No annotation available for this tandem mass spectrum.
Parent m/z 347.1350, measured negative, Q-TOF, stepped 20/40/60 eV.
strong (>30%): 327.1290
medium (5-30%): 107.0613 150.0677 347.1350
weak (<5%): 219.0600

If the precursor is [M-H]-, then M = 347.1350 + 1.0073 = 348.1423 Da.
Taking C17H21FN4OS from the 68 candidates at 10 ppm (+0.8 ppm error, RDBE 9).
Product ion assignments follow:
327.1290 C17H19N4OS-, loss of hydrogen fluoride (FH)
219.0600 C11H11N2OS-, loss of C6H9FN2
150.0677 C7H8N3O-, loss of C10H12FNS
107.0613 C6H7N2-, loss of C11H13FN2OS
Substructure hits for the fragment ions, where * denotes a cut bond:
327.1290 *C1CC(CNC(=O)c2cnc(C)nc2C)N(Cc2cccs2)C1
219.0600 *C(=O)NCC1CC(*)CN1Cc1cccs1
150.0677 *NC(=O)c1cnc(C)nc1C
107.0613 *c1cnc(C)nc1C
The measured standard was N-{[(2S,4S)-4-fluoro-1-[(thiophen-2-yl)methyl]pyrrolidin-2-yl]methyl}-2,4-dimethylpyrimidine-5-carboxamide (C17H21FN4OS), SMILES Cc1ncc(C(=O)NCC2CC(F)CN2Cc2cccs2)c(C)n1.
Positional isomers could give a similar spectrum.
